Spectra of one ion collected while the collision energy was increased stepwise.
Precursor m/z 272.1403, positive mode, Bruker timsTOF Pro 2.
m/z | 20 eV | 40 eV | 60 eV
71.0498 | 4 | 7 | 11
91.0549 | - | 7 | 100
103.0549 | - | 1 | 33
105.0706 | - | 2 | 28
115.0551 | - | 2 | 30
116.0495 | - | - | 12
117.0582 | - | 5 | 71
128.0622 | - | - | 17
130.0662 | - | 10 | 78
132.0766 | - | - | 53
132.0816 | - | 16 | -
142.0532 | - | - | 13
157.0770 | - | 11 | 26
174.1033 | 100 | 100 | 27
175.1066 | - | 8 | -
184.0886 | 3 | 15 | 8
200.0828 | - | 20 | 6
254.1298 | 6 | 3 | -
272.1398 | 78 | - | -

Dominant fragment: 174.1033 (C10H12N3+) at low energy, 91.0549 (C7H7+) at high energy.
ADDUCT	[M+H]+
FRAGMENTS	200.0828 C11H10N3O+, 184.0886 C11H10N3+, 174.1033 C10H12N3+, 157.0770 C10H9N2+, 142.0532 C9H6N2+, 91.0549 C7H7+, 71.0498 C4H7O+
FORMULA	C15H17N3O2
SMILES	Cc1ccccc1-c1cc(NC(=O)C2CCCO2)[nH]n1
